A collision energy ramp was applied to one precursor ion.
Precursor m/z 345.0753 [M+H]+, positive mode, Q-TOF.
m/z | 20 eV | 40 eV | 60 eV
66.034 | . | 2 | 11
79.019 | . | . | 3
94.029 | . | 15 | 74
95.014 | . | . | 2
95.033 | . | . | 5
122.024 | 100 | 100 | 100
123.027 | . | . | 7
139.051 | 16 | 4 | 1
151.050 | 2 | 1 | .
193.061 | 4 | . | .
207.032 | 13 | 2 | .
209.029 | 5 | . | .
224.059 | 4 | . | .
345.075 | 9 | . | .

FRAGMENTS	207.032 C10H8ClN2O+; 139.051 C6H7N2O2+; 122.024 C6H4NO2+; 94.029 C5H4NO+; 66.034 C4H4N+
FORMULA	C16H13ClN4O3
SMILES	O=C(NCCc1nc(-c2cccc(Cl)c2)no1)c1ccc(O)nc1
